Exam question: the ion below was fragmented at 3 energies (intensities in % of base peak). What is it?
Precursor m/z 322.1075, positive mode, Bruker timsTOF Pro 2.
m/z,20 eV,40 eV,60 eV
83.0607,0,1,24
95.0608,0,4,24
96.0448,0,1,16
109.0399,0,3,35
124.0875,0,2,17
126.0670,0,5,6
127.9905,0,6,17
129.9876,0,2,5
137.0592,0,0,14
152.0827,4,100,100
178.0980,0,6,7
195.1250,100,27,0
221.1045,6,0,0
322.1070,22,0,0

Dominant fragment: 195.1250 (C9H15N4O+) at low energy, 152.0827 (C7H10N3O+) at high energy.
Adduct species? [M+H]+
Which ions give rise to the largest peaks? 195.1250 C9H15N4O+, 152.0827 C7H10N3O+, 127.9905 C5H3ClNO+, 124.0875 C6H10N3+, 109.0399 C5H5N2O+, 96.0448 C5H6NO+, 95.0608 C5H7N2+, 83.0607 C4H7N2+
Molecular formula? C14H16ClN5O2
Propose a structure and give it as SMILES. COc1ccnc(N2CCN(C(=O)c3cc(Cl)c[nH]3)CC2)n1
